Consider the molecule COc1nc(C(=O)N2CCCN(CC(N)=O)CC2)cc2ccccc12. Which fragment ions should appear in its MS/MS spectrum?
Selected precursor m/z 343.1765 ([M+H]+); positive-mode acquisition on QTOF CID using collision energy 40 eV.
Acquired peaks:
143.037, 13
158.061, 100
185.072, 4
186.055, 22
215.082, 3
243.113, 8
255.113, 15
CCS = 176.9
